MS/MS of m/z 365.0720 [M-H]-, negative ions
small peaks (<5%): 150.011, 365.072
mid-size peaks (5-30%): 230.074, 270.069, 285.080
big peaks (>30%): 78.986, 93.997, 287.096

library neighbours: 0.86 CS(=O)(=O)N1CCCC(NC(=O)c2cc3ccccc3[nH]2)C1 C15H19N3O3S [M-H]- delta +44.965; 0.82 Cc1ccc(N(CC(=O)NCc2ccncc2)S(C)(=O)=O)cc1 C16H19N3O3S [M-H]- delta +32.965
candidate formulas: C10H22Cl2FN4O3P (+0.6 ppm), C15H15FN4O4S (-1.4 ppm), C17H19ClN2O3S (-3.3 ppm); 151 CHNOPSFCl formulas within 10 ppm
formula: C17H19ClN2O3S
fragments: 287.096 C16H16ClN2O-; 93.997 CH4NO2S-; 78.986 CH3O2S-
smiles: Cc1ccc(CNC(=O)CN(c2ccc(Cl)cc2)S(C)(=O)=O)cc1
instrument: Bruker timsTOF Pro 2
collision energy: 20 eV
ccs: 189.3
